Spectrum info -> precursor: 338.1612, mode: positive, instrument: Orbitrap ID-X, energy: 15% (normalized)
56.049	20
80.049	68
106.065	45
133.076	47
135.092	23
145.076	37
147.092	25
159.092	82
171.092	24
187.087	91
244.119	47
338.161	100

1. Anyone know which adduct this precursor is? [M+H]+
2. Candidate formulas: C18H19N5O2 (+0.1 ppm), C11H24F4N3O2P (-0.9 ppm), C13H20ClN9 (+2.7 ppm), C13H19F4N5O (+4.0 ppm), C16H24N3O3P (-4.8 ppm); 19 CHNOPSFCl formulas within 5 ppm
3. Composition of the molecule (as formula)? C18H19N5O2
4. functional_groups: amide; benzene ring
5. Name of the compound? 1-(3-(4-(phenoxymethyl)-1H-1,2,3-triazol-1-yl)azetidin-1-yl)-2-(1H-pyrrol-1-yl)ethanone
6. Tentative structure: O=C(Cn1cccc1)N1CC(n2cc(COc3ccccc3)nn2)C1
